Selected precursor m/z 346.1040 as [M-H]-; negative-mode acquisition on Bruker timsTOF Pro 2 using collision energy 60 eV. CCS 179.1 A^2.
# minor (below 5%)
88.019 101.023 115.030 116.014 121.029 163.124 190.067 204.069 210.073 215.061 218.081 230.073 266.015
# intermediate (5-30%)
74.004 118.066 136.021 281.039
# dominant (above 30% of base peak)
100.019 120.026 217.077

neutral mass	347.1104
precursor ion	C17H17FN3O2S-
fragments	281.039 C15H9N2O2S-, 266.015 C14H6N2O2S-, 120.026 C7H3FN-, 118.066 C8H8N-, 100.019 C7H2N-
formula	C17H18FN3O2S
rdbe	10
groups	tertiary amine; aniline nitrogen; nitrile; sulfonamide; benzene ring; aryl fluoride
smiles	Cc1ccc(CN(C)C)cc1NS(=O)(=O)c1ccc(C#N)cc1F
